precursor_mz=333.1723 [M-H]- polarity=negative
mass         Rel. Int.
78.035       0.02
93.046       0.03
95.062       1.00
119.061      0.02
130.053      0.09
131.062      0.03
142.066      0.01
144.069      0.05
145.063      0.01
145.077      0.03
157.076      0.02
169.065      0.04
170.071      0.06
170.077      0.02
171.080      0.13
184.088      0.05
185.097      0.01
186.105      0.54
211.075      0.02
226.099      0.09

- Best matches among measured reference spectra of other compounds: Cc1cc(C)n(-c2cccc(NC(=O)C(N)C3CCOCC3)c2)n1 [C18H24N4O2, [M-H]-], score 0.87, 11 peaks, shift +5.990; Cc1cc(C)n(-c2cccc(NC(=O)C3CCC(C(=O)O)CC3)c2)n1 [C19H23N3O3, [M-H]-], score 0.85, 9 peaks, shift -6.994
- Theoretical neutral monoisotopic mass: 334.1794
- What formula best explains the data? C20H22N4O
- Formula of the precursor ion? C20H21N4O-
- Identify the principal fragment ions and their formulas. 226.099 C13H12N3O-, 186.105 C11H12N3-, 184.088 C11H10N3-, 170.071 C10H8N3-, 144.069 C9H8N2-, 130.053 C8H6N2-, 95.062 C5H7N2-
- Ring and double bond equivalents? 12
- Which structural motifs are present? amide, benzene ring, pyridine, pyrazole
- Tentative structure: Cc1cc(C)n(-c2cccc(NC(=O)CC(C)c3ccncc3)c2)n1
- Instrument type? Bruker timsTOF Pro 2
- CE: 60 eV
- CCS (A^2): 193.0
